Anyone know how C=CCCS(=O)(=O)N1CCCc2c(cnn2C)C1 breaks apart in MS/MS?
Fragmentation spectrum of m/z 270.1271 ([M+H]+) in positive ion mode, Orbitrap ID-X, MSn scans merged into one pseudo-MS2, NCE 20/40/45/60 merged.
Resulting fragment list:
mz	Rel. Int.
44.049	4
55.054	19
65.039	3
95.060	4
96.081	3
108.068	4
109.076	29
119.060	3
121.076	12
122.071	5
123.092	19
133.076	5
135.092	4
136.087	19
150.103	36
151.111	4
152.118	3
158.060	3
162.058	4
270.127	100
